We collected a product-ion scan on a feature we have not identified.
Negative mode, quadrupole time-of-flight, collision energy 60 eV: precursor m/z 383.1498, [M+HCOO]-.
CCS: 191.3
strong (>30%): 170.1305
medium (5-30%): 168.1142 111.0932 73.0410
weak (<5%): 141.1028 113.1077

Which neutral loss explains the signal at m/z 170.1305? C9H8ClNO3. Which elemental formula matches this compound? C16H23ClN4O2. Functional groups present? amide, secondary amine, urea, benzene ring, piperidine, aryl chloride. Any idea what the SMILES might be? O=C(CNC(=O)NCc1ccc(Cl)cc1)NCC1CCNCC1. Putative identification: 2-({[(4-chlorophenyl)methyl]carbamoyl}amino)-N-[(piperidin-4-yl)methyl]acetamide.
